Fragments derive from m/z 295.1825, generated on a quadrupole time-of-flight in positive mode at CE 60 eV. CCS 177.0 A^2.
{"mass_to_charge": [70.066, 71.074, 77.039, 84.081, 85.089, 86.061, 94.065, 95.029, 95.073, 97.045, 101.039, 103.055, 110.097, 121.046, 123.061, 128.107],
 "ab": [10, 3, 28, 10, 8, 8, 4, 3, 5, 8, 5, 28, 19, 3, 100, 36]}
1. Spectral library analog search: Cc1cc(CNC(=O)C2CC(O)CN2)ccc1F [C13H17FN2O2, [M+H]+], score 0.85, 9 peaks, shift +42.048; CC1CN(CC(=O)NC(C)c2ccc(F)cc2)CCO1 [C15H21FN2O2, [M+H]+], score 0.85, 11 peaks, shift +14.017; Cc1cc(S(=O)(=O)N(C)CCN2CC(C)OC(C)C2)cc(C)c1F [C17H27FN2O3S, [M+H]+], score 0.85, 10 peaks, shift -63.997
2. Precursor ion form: [M+H]+
3. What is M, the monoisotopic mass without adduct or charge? 294.1744
4. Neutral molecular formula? C16H23FN2O2
5. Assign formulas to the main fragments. 128.107 C7H14NO+, 123.061 C8H8F+, 103.055 C8H7+
6. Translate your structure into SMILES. Cc1cc(CNC(=O)CN2CC(C)OC(C)C2)ccc1F
